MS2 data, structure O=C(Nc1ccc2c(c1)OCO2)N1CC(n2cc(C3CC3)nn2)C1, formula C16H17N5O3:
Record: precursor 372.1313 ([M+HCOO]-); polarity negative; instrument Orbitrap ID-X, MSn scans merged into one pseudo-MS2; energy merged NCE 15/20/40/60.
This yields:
strong (>30%): 108.0566 [C5H6N3-] 326.1259 [C16H16N5O3-]
medium (5-30%): 41.0144 [CHN2-] 132.0090 [C7H2NO2-]
weak (<5%): 41.9983 [CNO-] 44.9977 [CHO2-] 66.0348 [C4H4N-] 76.0192 [C5H2N-] 81.0458 [C4H5N2-] 134.0247 [C7H4NO2-] 136.0404 [C7H6NO2-] 191.0462 [C9H7N2O3-] 217.0619 [C11H9N2O3-]
